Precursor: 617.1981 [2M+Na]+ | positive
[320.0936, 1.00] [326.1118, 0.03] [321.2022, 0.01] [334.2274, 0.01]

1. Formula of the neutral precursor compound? C14H19NO4S
2. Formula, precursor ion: C28H38N2NaO8S2+
3. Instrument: Bruker timsTOF Pro 2
4. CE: 20 eV
5. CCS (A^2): 245.0
